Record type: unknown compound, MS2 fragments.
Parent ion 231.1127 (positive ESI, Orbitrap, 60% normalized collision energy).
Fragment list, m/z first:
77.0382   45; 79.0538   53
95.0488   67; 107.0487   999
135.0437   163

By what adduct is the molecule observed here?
[M+H]+
Assigned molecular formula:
C13H14N2O2
Predicted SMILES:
Cc1cc(C)n(Cc2ccc(C(=O)O)cc2)n1
